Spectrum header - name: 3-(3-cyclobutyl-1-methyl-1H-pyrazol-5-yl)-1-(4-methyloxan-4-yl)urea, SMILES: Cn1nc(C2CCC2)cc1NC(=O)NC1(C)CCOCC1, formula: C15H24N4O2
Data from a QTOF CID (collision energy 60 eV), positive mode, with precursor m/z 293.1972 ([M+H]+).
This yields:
[124.0873,100%]|[150.0666,36%]|[109.0638,17%]|[80.0502,14%]|[83.0609,9%]|[95.0610,8%]|[107.0608,7%]|[81.0456,4%]|[97.0767,4%]|[82.0532,3%]|[83.0248,2%]|[93.0452,2%]|[152.1188,2%]
